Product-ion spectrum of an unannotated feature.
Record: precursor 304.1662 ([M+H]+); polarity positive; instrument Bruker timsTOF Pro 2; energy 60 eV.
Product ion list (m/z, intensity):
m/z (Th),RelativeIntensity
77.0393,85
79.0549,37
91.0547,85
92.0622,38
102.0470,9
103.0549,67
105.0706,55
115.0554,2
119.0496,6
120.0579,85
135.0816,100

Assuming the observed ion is [M+H]+, M is 304.1662 - 1.0073 = 303.1589 Da.
Candidates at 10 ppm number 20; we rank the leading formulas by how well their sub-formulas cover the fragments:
C9H21N9OS -0.2 ppm, 100%
C16H21N3O3 +2.1 ppm, 100%
C14H23F2N3S +2.8 ppm, 100%
C14H18FN7 -6.1 ppm, 100%
Equal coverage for C16H21N3O3 and C14H18FN7 in the MS/MS; the formula we report is C16H21N3O3 (+2.1 ppm, RDBE 8).
Going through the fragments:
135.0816 C9H11O+, loss of C7H11N3O2
120.0579 C6H6N3+, loss of C10H16O3
105.0706 C8H9+, loss of C8H13N3O3
103.0549 C8H7+, loss of C8H15N3O3
92.0622 C7H8+, loss of C9H14N3O3
91.0547 C7H7+, loss of C9H15N3O3; benzyl/tropylium
77.0393 C6H5+, loss of C10H17N3O3; phenyl
Putative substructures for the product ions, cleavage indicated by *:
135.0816 *Cc1ccc(C)c(OC)c1
105.0706 *Cc1ccc(C)c(*)c1
103.0549 *Cc1ccc(C)c(*)c1
92.0622 *c1ccc(C)c(*)c1
Spectrum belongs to 4-[(3-methoxy-4-methylphenyl)methyl]-2-(5-methyl-1,3,4-oxadiazol-2-yl)morpholine (C16H21N3O3); structure given as COc1cc(CN2CCOC(c3nnc(C)o3)C2)ccc1C.
